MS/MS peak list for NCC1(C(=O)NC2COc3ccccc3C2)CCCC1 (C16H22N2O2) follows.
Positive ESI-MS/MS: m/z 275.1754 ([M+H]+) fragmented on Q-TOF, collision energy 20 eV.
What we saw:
150.0917 <100>
275.1757 <58>
133.0650 <38>
98.0965 <16>
97.0648 <10>
258.1493 <8>
228.1382 <6>
126.0913 <4>
69.0698 <3>
257.1653 <3>
246.1497 <2>
Collision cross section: 166.3
